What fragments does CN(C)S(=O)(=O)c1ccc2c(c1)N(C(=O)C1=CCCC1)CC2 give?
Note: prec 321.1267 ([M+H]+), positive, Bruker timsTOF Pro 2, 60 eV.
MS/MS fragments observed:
<msms>
<peak mass_to_charge="65.039" abundance="6" label="C5H5+"/>
<peak mass_to_charge="67.055" abundance="20" label="C5H7+"/>
<peak mass_to_charge="95.050" abundance="100" label="C6H7O+"/>
<peak mass_to_charge="128.062" abundance="9"/>
<peak mass_to_charge="129.069" abundance="8"/>
<peak mass_to_charge="153.046" abundance="4"/>
<peak mass_to_charge="169.065" abundance="4" label="C12H9O+"/>
<peak mass_to_charge="197.084" abundance="5" label="C13H11NO+"/>
</msms>
Ion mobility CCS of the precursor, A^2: 179.8
